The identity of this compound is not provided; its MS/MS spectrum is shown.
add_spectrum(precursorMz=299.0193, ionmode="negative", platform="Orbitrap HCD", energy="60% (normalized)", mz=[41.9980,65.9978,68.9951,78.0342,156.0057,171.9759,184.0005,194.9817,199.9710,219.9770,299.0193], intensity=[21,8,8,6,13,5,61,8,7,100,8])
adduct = [M-H]-
formula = C13H8ClF3N2O
smiles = O=C(Nc1cc(Cl)ccc1C(F)(F)F)c1ccncc1
